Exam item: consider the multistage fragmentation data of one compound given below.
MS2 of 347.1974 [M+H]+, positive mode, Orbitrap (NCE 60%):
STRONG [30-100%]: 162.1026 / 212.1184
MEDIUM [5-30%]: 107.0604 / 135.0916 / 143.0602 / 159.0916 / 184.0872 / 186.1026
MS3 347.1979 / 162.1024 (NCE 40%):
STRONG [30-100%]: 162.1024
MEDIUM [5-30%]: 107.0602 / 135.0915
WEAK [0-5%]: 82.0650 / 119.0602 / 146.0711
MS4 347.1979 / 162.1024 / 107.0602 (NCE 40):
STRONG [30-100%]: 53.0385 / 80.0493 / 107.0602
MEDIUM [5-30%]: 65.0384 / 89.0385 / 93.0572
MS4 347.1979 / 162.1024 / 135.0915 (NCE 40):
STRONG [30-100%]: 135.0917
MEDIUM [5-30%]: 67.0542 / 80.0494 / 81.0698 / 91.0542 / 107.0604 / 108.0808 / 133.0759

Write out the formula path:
C20H23N6+, minus C11H11N3 gives C9H12N3+, minus C3H5N gives C6H7N2+
C20H23N6+, minus C11H11N3 gives C9H12N3+, minus CHN gives C8H11N2+
Formula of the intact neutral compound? C20H22N6. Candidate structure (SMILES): Cc1nc2ccccc2nc1N1CCN(c2ncnc3c2CCC3)CC1.
